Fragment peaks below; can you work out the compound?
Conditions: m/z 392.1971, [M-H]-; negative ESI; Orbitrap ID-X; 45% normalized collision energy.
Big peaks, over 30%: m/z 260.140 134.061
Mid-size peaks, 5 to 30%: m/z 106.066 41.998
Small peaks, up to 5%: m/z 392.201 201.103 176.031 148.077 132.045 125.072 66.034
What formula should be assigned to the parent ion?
C23H26N3O3-
Main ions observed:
260.140 C14H18N3O2-, 134.061 C8H8NO-, 125.072 C6H9N2O-, 106.066 C7H8N-, 41.998 CNO-
Write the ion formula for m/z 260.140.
C14H18N3O2-
Which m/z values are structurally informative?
41.998 = cyanate
Give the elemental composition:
C23H27N3O3
Substructures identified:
amide; benzene ring; pyridine; piperidine
Elucidated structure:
O=C(NC1CCN(C(=O)CCc2ccccc2)CC1)c1cc(C2CC2)[nH]c(=O)c1
